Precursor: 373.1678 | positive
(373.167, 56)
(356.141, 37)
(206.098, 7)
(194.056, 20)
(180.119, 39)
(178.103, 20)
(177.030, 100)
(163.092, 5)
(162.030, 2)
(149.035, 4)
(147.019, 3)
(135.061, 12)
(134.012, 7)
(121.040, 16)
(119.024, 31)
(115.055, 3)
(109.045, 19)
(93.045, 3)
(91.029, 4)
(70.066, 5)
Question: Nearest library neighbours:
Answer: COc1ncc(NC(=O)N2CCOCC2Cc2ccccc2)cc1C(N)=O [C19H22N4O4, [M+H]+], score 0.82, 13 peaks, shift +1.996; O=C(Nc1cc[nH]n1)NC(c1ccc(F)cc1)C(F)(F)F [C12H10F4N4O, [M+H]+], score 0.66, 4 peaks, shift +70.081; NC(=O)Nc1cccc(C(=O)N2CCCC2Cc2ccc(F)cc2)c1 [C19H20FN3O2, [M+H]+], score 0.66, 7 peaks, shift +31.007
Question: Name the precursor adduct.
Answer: [M+H]+
Question: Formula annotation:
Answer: C19H21FN4O3
Question: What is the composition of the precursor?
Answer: C19H22FN4O3+
Question: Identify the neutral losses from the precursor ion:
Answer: H3N (ammonia) to 356.141
Question: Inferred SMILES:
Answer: COc1ncc(NC(=O)N2CCCC2Cc2cccc(F)c2)cc1C(N)=O
Question: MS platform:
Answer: Bruker timsTOF Pro 2
Question: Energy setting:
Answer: stepped 20/40/60 eV
Question: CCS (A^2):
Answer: 186.6
